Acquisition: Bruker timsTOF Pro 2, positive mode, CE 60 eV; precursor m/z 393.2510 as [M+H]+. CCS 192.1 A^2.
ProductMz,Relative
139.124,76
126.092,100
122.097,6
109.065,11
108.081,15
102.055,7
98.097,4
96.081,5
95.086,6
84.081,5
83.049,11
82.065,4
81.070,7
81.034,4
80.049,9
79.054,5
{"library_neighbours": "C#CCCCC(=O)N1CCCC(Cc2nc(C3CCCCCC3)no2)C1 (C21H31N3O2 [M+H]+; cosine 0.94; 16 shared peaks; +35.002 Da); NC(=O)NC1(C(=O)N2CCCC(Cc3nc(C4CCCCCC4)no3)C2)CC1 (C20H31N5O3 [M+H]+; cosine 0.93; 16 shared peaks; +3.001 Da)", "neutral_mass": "392.2424", "candidate_formulas": "C19H37ClN2O4 (-1.2 ppm), C20H32N4O4 (+3.5 ppm), C22H36ClF3 (-5.2 ppm), C14H33N8O3P (+6.1 ppm), C21H33FN4S (+7.0 ppm); 39 CHNOPSFCl formulas within 10 ppm", "formula": "C20H32N4O4", "precursor_ion": "C20H33N4O4+", "diagnostic_ions": "84.081 = tetrahydropyridinium (piperidine type)", "smiles": "CCOC(=O)NCC(=O)N1CCCC(Cc2nc(C3CCCCCC3)no2)C1"}
